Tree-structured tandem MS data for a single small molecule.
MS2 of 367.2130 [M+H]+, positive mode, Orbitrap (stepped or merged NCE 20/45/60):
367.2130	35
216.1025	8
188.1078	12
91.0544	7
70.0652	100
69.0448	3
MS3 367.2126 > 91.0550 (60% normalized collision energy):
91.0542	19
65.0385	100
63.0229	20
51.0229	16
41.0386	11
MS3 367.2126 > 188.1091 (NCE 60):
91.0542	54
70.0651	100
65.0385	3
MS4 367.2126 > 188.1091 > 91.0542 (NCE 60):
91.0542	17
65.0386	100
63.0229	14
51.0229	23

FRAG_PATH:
C21H27N4O2+ -(C14H20N4O2)-> C7H7+
1. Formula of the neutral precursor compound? C21H26N4O2
2. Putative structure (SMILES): O=C(C1CCCN1C(=O)Cc1ccccc1)N1CCC(n2ccnc2)CC1
